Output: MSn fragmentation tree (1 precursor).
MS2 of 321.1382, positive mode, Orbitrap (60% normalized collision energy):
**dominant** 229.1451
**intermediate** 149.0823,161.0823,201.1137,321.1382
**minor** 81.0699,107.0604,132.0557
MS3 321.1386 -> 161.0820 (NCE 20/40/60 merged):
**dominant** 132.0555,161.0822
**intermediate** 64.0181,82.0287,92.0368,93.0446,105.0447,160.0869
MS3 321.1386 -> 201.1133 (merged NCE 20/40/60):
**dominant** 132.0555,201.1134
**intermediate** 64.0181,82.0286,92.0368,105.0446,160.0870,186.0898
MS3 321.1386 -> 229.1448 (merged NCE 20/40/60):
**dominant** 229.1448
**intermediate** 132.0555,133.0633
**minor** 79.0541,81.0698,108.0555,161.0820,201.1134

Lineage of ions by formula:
C15H21N4O2S+ -(C7H12O2S)-> C8H9N4+
C15H21N4O2S+ -(C4H8O2S)-> C11H13N4+
C15H21N4O2S+ -(C2H4O2S)-> C13H17N4+
ADDUCT	[M+H]+
FORMULA	C15H20N4O2S
SMILES	Cc1nc(N2CCCC3(CCS(=O)(=O)C3)C2)c2cc[nH]c2n1
